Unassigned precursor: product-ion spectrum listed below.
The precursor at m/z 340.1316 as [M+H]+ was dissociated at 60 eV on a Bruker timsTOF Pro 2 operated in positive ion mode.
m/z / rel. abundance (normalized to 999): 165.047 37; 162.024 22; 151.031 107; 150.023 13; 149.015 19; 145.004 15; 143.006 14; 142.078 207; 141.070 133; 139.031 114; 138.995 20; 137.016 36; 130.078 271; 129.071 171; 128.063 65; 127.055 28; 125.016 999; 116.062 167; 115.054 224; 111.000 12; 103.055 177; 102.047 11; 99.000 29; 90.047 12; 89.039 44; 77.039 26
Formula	C17H22ClNO4
Groups	carboxylic acid; amide; benzene ring; aryl chloride
Smiles	C(=O)(O)C(CCC)NC(=O)C1(c2ccccc2Cl)CCOCC1
